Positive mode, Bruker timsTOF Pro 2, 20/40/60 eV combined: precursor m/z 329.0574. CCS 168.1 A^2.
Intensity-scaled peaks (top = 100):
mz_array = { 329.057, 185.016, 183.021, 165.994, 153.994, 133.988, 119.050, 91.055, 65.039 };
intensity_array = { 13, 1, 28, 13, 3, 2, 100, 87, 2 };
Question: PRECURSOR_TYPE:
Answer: [M+H]+
Question: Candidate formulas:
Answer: C10H15Cl2FN4O3 (-1.2 ppm), C14H11F3N2O2S (+2.4 ppm), C17H10F2N2OS (+5.9 ppm), C11H15F2O7P (-6.8 ppm); 107 CHNOPSFCl formulas within 10 ppm
Question: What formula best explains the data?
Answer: C14H11F3N2O2S
Question: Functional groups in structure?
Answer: amide; benzene ring; thiazole; trifluoromethyl
Question: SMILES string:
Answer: O=C(NCc1nc(C(F)(F)F)cs1)C1COc2ccccc21
